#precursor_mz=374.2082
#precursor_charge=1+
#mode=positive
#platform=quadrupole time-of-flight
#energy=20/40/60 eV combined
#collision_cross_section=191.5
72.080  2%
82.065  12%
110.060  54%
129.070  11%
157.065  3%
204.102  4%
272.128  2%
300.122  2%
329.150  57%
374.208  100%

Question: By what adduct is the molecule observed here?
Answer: [M+H]+
Question: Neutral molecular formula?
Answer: C20H27N3O4
Question: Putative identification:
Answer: rac-(3R,4S)-1-{1-[2-(dimethylamino)ethyl]-5-oxopyrrolidine-3-carbonyl}-4-phenylpyrrolidine-3-carboxylic acid
Question: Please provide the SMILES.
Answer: CN(C)CCN1CC(C(=O)N2CC(C(=O)O)C(c3ccccc3)C2)CC1=O
